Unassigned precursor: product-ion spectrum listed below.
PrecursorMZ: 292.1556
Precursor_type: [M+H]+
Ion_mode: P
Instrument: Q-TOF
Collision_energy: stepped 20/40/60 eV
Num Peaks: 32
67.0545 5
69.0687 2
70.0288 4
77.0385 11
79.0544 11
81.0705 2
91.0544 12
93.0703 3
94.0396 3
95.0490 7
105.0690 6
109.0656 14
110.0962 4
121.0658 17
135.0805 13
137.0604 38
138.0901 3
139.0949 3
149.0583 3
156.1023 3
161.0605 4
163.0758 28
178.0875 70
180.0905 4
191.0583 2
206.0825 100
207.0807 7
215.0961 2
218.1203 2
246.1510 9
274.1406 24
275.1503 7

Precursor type [M+H]+; M(neutral) = 292.1556 - 1.0073 = 291.1483 Da.
Against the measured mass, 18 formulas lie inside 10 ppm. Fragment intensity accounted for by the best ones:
C9H21N7O2S +2.0 ppm, 93%
C14H18FN5O -4.2 ppm, 82%
C16H21NO4 +4.3 ppm, 90%
Coverage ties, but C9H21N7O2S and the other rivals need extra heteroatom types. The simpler C16H21NO4 is right (+4.3 ppm; RDBE 7).
Identify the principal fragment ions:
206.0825 C11H12NO3+, loss of C5H10O
178.0875 C10H12NO2+, loss of C6H10O2
163.0758 C10H11O2+, loss of C6H11NO2
137.0604 C8H9O2+, loss of C8H13NO2
121.0658 C8H9O+, loss of C8H13NO3; methoxybenzyl
Substructure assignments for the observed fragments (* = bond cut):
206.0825 *C(=O)N1CCOc2cc(OC)ccc2C1
178.0875 *N1CCOc2cc(OC)ccc2C1
163.0758 *CCOc1cc(OC)ccc1C*
121.0658 *Cc1ccc(OC)cc1*
Result: 2-cyclopropyl-2-hydroxy-1-(8-methoxy-2,3,4,5-tetrahydro-1,4-benzoxazepin-4-yl)propan-1-one | C16H21NO4 | COc1ccc2c(c1)OCCN(C(=O)C(C)(O)C1CC1)C2
